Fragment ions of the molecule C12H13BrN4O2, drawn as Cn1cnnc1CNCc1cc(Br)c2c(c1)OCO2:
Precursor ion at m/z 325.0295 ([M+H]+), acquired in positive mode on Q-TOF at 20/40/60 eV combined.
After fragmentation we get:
≤ 5 %: [156.9655]
5–30 %: [78.0477,84.0569,154.9498,182.9451,325.0297]
> 30 %: [212.9550]
Collision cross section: 157.4
